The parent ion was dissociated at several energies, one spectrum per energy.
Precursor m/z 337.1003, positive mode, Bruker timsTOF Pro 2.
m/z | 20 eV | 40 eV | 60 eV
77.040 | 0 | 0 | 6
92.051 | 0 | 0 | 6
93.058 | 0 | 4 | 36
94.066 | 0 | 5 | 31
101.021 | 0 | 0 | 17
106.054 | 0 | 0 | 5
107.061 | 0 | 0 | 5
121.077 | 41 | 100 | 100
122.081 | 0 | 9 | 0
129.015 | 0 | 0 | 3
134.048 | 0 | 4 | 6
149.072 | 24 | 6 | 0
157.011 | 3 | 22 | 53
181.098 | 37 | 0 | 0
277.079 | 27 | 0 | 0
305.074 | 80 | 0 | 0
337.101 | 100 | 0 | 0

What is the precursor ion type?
[M+H]+
Major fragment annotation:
305.074 C15H11F2N2O3+; 277.079 C14H11F2N2O2+; 157.011 C7H3F2O2+; 101.021 C5H3F2+
Elemental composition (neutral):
C16H14F2N2O4
Annotation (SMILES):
COC(=O)N(C)c1ccc(NC(=O)c2c(O)cc(F)cc2F)cc1
